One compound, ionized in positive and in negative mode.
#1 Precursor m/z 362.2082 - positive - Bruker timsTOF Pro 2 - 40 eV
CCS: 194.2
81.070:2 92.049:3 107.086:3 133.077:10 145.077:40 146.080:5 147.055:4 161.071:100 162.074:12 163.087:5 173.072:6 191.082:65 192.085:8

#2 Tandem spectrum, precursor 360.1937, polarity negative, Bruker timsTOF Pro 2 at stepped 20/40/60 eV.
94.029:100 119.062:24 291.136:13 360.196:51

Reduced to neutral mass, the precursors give 361.2009 from 362.2082 as [M+H]+, 361.2010 from 360.1937 as [M-H]-.
Question: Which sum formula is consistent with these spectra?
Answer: C19H27N3O4
Question: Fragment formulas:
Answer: from the [M+H]+ precursor, 191.082 C10H11N2O2+; 173.072 C10H9N2O+; 161.071 C9H9N2O+; 145.077 C9H9N2+; 133.077 C8H9N2+
Question: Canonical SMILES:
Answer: O=C(NC1CCOC2(CCOCC2)C1)c1cccnc1N1CCOCC1
